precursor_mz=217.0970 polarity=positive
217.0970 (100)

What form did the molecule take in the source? [M+H]+
What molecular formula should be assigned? C12H12N2O2
Which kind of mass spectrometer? Orbitrap ID-X
Which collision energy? NCE 20%
